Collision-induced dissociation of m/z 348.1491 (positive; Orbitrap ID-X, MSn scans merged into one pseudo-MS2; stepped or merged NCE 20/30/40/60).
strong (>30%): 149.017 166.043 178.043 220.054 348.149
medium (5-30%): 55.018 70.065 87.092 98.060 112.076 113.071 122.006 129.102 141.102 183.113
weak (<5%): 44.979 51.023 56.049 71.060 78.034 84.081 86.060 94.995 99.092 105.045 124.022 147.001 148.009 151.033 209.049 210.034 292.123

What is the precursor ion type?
[M+H]+
Which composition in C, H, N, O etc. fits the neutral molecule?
C16H21N5O2S
Groups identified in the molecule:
amide, piperazine, thiophene, pyrimidine
Structural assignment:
CC(=O)N1CCN(C(=O)CCNc2ncnc3scc(C)c23)CC1
What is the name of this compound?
1-(4-acetylpiperazin-1-yl)-3-({5-methylthieno[2,3-d]pyrimidin-4-yl}amino)propan-1-one
